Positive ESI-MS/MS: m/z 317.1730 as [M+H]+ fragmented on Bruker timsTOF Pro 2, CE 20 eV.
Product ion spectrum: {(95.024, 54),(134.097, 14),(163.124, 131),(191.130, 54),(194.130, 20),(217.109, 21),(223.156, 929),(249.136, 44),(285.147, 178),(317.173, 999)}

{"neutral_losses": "CH4O (methanol) to 285.147", "formula": "C15H20N6O2", "smiles": "COCc1n[nH]c(C2CN(C(=O)c3cn[nH]c3)CC2C2CC2)n1"}
